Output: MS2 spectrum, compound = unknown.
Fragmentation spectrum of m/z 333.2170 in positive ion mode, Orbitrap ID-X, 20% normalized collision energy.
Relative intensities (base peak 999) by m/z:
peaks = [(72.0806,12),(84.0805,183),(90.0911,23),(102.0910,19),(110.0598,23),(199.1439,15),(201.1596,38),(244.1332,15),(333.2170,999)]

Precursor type [M+H]+; M(neutral) = 333.2170 - 1.0073 = 332.2097 Da.
Against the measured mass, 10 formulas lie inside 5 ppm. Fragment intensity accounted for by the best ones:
C19H28N2O3 -0.8 ppm, 100%
C13H29N6O2P +2.3 ppm, 100%
C12H25FN8O2 +3.8 ppm, 100%
C16H29FN2O4 -4.3 ppm, 95%
Coverage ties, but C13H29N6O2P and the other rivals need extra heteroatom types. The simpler C19H28N2O3 is right (-0.8 ppm; RDBE 7).
Observed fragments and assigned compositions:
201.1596 C10H21N2O2+, loss of C9H8O
84.0805 C5H10N+, loss of C14H19NO3; tetrahydropyridinium (piperidine type)
Portions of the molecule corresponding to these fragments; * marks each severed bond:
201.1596 *C(=O)N1CCC(N(C)CCCO)CC1
84.0805 *C1CCN(*)CC1
So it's CN(CCCO)C1CCN(C(=O)C2(O)Cc3ccccc3C2)CC1, which fits C19H28N2O3.
